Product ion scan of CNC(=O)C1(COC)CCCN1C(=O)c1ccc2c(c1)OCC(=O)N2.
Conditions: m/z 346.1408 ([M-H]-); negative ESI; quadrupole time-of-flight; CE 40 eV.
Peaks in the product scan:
'118.0304' '0.149'
'120.0458' '0.392'
'145.0406' '0.120'
'147.0326' '0.597'
'158.0825' '0.483'
'159.0562' '0.176'
'173.0363' '0.281'
'187.0504' '0.303'
'228.0783' '0.482'
'229.0983' '0.366'
'256.0733' '1.000'
'256.1094' '0.107'
'257.0853' '0.335'
'284.1045' '0.294'
'318.1463' '0.363'
'346.1414' '0.357'
